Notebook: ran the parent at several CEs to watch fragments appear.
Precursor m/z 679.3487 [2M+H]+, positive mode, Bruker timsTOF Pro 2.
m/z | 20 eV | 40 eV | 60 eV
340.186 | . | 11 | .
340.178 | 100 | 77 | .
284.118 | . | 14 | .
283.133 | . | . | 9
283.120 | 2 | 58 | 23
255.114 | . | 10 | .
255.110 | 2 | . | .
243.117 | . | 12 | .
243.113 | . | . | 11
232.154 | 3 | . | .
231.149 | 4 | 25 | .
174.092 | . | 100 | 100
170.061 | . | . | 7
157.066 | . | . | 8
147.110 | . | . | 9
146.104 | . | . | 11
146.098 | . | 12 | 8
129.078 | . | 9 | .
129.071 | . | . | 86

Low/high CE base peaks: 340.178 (C18H22N5O2+) / 174.092 (C11H12NO+).
{"formula": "C18H21N5O2", "smiles": "Cc1n[nH]nc1C(=O)N(Cc1ccc(C(=O)NC2CC2)cc1)C1CC1"}
